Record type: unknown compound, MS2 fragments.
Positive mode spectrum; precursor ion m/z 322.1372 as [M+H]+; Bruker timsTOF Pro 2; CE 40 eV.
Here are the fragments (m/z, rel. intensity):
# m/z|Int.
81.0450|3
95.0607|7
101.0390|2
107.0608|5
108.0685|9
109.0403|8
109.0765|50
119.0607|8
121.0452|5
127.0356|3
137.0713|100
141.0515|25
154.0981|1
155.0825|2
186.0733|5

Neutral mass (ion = [M+H]+): 322.1372 - 1.0073 = 321.1299 Da.
40 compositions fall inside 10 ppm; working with C16H17F2N3O2 (+3.2 ppm; RDBE 9).
Key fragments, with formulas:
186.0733 C9H10F2NO+, loss of C7H8N2O
141.0515 C8H7F2+, loss of C8H11N3O2
137.0713 C7H9N2O+, loss of C9H9F2NO
119.0607 C7H7N2+, loss of C9H11F2NO2
109.0765 C6H9N2+, loss of C10H9F2NO2
108.0685 C6H8N2+, loss of C10H10F2NO2
95.0607 C5H7N2+, loss of C11H11F2NO2
Assign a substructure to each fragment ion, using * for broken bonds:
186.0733 *NC(=O)CCc1cc(F)ccc1F
141.0515 *CCc1cc(F)ccc1F
137.0713 *C1(c2ncc[nH]2)CCOC1
Final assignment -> 3-(2,5-difluorophenyl)-N-[3-(1H-imidazol-2-yl)oxolan-3-yl]propanamide, C16H17F2N3O2, O=C(CCc1cc(F)ccc1F)NC1(c2ncc[nH]2)CCOC1
